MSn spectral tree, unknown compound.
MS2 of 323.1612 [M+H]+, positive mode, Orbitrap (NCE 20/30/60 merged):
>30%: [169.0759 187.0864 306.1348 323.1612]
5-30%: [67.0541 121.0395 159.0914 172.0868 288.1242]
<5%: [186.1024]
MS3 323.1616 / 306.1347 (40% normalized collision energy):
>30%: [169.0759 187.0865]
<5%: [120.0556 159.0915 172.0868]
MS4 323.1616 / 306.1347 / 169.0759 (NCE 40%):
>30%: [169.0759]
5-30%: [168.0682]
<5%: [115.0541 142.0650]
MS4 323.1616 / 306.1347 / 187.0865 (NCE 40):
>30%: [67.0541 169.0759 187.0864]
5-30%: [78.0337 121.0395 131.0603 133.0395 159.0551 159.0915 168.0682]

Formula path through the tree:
C17H19N6O+, minus H3N gives C17H16N5O+, minus C6H7N3O gives C11H9N2+
C17H19N6O+, minus H3N gives C17H16N5O+, minus C6H5N3 gives C11H11N2O+
What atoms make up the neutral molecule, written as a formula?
C17H18N6O
What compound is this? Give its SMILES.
NC(=O)c1cnccc1N1CCC(c2nnc3ccccn23)CC1
